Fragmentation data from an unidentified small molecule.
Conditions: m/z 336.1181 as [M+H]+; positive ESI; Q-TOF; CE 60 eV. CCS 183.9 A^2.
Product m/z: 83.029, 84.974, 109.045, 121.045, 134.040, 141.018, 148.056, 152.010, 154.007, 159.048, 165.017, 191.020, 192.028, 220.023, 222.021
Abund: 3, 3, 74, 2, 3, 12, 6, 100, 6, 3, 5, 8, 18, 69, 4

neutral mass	335.1104
precursor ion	C16H19FN3O2S+
fragments	220.023 C11H7FNOS+, 192.028 C10H7FNS+, 109.045 C7H6F+
diagnostic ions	109.045 = fluorobenzyl
formula	C16H18FN3O2S
rdbe	9
groups	amide; benzene ring; thiazole; aryl fluoride
name	2-({2-[(2-fluorophenyl)methyl]-1,3-thiazol-4-yl}formamido)-N-(propan-2-yl)acetamide
smiles	CC(C)NC(=O)CNC(=O)c1csc(Cc2ccccc2F)n1
